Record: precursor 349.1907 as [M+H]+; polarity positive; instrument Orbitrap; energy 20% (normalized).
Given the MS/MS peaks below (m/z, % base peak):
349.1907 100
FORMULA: C22H24N2O2
PRECURSOR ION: C22H25N2O2+
